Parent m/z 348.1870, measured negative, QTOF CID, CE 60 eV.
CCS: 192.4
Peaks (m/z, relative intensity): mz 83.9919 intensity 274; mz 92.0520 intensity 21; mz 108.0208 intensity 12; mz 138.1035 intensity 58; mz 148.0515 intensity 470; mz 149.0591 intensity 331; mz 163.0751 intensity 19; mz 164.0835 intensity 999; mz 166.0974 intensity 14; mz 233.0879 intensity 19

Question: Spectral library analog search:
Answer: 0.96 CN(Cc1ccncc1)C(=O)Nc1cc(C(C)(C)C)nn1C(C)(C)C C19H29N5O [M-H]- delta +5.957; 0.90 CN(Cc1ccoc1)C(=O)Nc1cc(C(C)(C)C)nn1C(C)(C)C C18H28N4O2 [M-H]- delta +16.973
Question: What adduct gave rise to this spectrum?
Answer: [M-H]-
Question: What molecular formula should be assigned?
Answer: C17H27N5OS
Question: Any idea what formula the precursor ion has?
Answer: C17H26N5OS-
Question: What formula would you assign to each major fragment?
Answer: 164.0835 C8H10N3O-, 138.1035 C7H12N3-, 83.9919 C3H2NS-
Question: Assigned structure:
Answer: CN(Cc1nccs1)C(=O)Nc1cc(C(C)(C)C)nn1C(C)(C)C
